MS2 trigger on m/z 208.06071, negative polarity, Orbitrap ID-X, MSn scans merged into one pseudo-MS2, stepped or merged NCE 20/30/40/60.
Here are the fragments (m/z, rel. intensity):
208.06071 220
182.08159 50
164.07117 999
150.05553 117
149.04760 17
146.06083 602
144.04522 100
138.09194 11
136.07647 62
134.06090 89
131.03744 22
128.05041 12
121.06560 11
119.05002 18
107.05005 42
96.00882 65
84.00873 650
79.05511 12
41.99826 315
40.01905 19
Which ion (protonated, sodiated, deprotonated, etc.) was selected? [M-H]-
Formula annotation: C10H11NO4
Report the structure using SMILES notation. O=C(O)CN1C(=O)C2CC=CCC2C1=O
